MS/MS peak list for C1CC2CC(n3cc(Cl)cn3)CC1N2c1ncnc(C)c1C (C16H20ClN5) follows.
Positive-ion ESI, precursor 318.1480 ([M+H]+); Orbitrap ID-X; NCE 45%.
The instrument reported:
216.150 999
124.087 627
93.070 301
318.149 136
67.054 77
174.103 60
91.054 54
136.087 52
